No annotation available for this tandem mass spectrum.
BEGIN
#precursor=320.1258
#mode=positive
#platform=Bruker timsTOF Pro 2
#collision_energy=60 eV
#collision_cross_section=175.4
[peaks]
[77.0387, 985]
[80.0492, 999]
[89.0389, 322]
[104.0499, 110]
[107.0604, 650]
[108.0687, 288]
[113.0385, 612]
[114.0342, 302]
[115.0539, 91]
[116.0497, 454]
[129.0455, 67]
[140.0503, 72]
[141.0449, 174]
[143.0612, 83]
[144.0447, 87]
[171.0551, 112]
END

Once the [M+H]+ adduct is accounted for, M = 320.1258 - 1.0073 = 319.1185 Da.
Elemental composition C16H13N7O (+1.1 ppm, RDBE 14), picked from 49 formulas within 10 ppm.
With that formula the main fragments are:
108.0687 C6H8N2+, loss of C10H6N5O
107.0604 C6H7N2+, loss of C10H7N5O
77.0387 C6H5+, loss of C10H9N7O; phenyl
The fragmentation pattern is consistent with Cc1cnc(Cn2nnc3c(cnn3-c3ccccc3)c2=O)cn1, formula C16H13N7O.
